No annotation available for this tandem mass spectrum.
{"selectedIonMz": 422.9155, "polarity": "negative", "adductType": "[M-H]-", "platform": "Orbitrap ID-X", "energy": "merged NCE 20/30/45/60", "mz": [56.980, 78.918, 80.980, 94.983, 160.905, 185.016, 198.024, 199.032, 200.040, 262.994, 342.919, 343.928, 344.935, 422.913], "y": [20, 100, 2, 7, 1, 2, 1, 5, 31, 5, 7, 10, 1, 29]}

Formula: C12H13BrN2O4S3
Smiles: CN(c1cccc(NS(=O)(=O)c2ccc(Br)s2)c1)S(C)(=O)=O
